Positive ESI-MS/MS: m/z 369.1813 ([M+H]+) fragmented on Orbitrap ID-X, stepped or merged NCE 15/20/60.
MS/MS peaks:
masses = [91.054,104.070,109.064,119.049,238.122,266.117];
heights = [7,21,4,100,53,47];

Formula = C21H24N2O4
Class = Organic acids and derivatives > Peptidomimetics > Hybrid peptides
Smiles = COC(=O)CCNC(=O)C(Cc1ccccc1)NC(=O)c1ccc(C)cc1
